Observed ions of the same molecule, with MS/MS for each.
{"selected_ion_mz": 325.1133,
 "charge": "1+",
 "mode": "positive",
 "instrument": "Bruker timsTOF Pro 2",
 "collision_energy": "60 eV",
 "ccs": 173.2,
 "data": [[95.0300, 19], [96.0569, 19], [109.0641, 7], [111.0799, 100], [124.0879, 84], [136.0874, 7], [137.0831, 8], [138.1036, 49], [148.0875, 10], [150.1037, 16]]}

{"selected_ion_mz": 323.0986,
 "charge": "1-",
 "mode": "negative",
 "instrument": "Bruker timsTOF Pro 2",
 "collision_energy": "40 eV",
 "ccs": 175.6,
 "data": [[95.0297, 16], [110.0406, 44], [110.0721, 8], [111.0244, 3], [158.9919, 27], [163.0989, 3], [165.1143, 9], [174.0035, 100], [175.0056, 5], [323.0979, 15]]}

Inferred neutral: 324.1060 from 325.1133 as [M+H]+, 324.1059 from 323.0986 as [M-H]-
Question: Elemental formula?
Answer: C14H17FN4O2S
Question: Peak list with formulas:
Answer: from the [M-H]- precursor, 174.0035 C6H5FNO2S-; 165.1143 C8H13N4-; 158.9919 C6H4FO2S-; 110.0721 C5H8N3-; 95.0297 C6H4F-
Question: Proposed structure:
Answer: CCc1nc2n(n1)CC(NS(=O)(=O)c1cccc(F)c1)CC2
